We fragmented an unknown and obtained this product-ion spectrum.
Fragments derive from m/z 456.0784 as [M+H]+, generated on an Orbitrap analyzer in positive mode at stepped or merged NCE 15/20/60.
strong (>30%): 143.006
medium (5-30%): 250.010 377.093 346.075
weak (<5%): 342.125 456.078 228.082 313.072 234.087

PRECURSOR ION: C19H20ClFN3O5S+
FORMULA: C19H19ClFN3O5S
RDBE: 11
SMILES: COc1ccc(OC)c(-c2noc(CN(Cc3c(F)cccc3Cl)S(C)(=O)=O)n2)c1
